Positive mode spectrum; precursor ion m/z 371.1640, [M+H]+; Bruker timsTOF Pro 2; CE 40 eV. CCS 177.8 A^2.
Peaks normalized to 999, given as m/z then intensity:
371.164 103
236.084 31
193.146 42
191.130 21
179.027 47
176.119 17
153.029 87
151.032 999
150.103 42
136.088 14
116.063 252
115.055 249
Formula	C20H23ClN4O
Smiles	Cc1ccc(N2CCCN(C(=O)C3(c4cccc(Cl)c4)CC3)CC2)nn1
Name	1-[1-(3-chlorophenyl)cyclopropanecarbonyl]-4-(6-methylpyridazin-3-yl)-1,4-diazepane
